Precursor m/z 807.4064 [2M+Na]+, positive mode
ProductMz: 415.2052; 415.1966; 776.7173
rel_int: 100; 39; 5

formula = C24H28N2O3
instrument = Bruker timsTOF Pro 2
collision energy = 20 eV
ccs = 291.5
